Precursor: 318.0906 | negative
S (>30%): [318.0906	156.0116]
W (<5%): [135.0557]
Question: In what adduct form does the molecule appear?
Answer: [M-H]-
Question: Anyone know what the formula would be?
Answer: C15H17N3O3S
Question: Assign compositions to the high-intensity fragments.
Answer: 156.0116 C6H6NO2S-
Question: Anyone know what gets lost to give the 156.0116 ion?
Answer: C9H10N2O
Question: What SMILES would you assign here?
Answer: Cc1ccc(C(=O)NCCNS(=O)(=O)c2ccccc2)cn1
Question: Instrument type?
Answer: Orbitrap ID-X
Question: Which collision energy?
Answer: NCE 20%
